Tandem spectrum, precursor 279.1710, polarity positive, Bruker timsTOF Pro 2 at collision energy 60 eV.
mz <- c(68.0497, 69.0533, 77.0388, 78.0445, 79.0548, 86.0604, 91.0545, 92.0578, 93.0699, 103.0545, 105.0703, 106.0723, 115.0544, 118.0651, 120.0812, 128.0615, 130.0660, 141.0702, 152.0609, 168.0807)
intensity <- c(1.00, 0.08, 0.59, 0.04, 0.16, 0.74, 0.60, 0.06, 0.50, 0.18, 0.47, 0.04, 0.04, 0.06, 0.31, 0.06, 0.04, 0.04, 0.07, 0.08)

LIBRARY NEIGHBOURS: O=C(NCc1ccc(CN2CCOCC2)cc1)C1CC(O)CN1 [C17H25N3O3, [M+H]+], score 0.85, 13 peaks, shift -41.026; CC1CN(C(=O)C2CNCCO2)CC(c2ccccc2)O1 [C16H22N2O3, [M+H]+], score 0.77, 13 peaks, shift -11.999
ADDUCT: [M+H]+
NEUTRAL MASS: 278.1630
FORMULA: C15H22N2O3
DIAGNOSTIC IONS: 91.0545 = benzyl/tropylium, 77.0388 = phenyl
SMILES: CCOCc1ccccc1CNC(=O)C1CC(O)CN1
